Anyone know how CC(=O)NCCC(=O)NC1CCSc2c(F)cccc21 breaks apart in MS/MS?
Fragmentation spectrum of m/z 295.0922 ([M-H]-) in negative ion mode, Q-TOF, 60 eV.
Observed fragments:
major:
154.0133; 151.9979; 127.0026
moderate:
106.9959
